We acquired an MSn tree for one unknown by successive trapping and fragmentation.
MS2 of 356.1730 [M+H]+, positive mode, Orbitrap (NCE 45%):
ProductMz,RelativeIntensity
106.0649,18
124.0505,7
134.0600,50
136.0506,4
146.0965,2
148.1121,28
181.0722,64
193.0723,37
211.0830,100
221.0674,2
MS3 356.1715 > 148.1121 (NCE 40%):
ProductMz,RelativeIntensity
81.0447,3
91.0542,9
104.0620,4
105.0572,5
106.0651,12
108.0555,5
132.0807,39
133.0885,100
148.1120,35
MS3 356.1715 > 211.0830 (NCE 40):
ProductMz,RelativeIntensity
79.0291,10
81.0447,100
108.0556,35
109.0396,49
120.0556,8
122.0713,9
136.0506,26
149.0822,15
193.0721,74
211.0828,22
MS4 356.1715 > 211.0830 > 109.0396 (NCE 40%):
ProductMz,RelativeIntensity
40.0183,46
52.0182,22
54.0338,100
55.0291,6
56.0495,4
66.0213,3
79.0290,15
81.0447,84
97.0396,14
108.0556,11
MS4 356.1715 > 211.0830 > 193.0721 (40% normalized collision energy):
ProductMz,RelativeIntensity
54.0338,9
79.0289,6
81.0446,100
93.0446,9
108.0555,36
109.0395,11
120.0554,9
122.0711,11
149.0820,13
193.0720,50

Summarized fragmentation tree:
C18H22N5O3+ -(C8H8N4O3)-> C10H14N+
formula	C18H21N5O3
smiles	CC(C)c1ccc(NC(=O)Cn2cnc3c2c(=O)n(C)c(=O)n3C)cc1
